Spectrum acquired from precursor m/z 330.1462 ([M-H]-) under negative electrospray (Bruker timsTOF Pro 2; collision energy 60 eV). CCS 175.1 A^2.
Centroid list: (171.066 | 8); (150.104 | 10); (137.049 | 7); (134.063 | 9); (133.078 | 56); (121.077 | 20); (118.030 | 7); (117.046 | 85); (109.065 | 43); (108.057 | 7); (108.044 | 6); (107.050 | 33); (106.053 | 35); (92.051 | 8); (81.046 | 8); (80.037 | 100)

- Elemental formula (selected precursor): C17H20N3O4-
- Identify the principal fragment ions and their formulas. 133.078 C8H9N2-; 121.077 C7H9N2-; 117.046 C7H5N2-; 109.065 C7H9O-; 107.050 C7H7O-
- Molecular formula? C17H21N3O4
- From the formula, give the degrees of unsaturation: 9
- Functional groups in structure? carboxylic acid; amide; piperidine; furan; pyrazole
- Identified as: 5-[1-(2,4,5-trimethylfuran-3-carbonyl)piperidin-2-yl]-1H-pyrazole-4-carboxylic acid
- Which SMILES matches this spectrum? Cc1oc(C)c(C(=O)N2CCCCC2c2[nH]ncc2C(=O)O)c1C
